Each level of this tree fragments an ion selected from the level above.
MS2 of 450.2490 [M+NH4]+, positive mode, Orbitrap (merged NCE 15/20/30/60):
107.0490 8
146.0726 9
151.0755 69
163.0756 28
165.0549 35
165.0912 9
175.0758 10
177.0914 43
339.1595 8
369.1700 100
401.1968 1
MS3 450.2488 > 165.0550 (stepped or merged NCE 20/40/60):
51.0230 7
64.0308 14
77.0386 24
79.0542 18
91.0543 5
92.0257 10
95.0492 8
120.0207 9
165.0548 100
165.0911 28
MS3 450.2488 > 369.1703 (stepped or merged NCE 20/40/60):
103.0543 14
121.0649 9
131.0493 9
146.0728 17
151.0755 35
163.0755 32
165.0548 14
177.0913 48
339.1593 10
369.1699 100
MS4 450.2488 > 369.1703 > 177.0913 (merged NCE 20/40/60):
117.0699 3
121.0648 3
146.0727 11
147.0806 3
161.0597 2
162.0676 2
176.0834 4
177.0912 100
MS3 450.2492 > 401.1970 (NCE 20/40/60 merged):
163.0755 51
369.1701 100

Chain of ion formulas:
C24H36NO7+ -(C15H27NO4)-> C9H9O3+
C24H36NO7+ -(C2H11NO2)-> C22H25O5+ -(C11H12O3)-> C11H13O2+
C24H36NO7+ -(CH7NO)-> C23H29O6+
Empirical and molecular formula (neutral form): C24H32O7. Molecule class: Lignans, neolignans and related compounds > Dibenzylbutane lignans. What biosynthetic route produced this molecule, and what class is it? Shikimates and Phenylpropanoids / Lignans. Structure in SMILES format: COCC(Cc1ccc(OC)c(OC)c1)C(COC)Cc1cc(OC)c2c(c1)OCO2. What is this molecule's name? Niranthin.
